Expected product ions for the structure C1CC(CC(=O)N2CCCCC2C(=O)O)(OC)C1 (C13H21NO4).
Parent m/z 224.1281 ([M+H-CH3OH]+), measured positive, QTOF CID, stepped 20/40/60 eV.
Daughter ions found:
-----
> 67.0544/0.09
> 84.0807/1.00
> 95.0492/0.08
> 128.0710/0.90
> 130.0867/0.92
> 178.1224/0.21
> 206.1182/0.04
> 224.1282/0.86
-----
